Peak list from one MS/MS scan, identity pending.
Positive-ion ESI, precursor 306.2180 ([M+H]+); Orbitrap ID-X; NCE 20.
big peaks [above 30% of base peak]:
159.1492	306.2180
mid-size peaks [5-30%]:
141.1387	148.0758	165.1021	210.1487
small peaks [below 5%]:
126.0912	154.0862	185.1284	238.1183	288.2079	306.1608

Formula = C17H27N3O2
Smiles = CC(C)(O)CN1CCN(C(=O)c2cc3c([nH]2)CCCC3)CC1
